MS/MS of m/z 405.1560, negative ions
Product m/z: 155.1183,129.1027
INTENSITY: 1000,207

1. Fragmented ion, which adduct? [M+Cl]-
2. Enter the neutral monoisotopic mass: 370.1868
3. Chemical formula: C19H25F3N2O2
4. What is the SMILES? CCC(C)C(NC(C)=O)C(=O)NC1CC(c2ccc(C(F)(F)F)cc2)C1
5. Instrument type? Orbitrap ID-X
6. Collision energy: NCE 60
